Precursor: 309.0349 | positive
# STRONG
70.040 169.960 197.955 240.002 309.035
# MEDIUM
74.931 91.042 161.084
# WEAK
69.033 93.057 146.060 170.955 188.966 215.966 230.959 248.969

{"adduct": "[M+H]+", "formula": "C12H13BrN4O", "precursor_ion": "C12H14BrN4O+", "smiles": "CC(CC(=O)Nc1ccc(Br)cc1)n1cncn1", "instrument": "Orbitrap ID-X", "collision_energy": "stepped or merged NCE 20/30/60"}
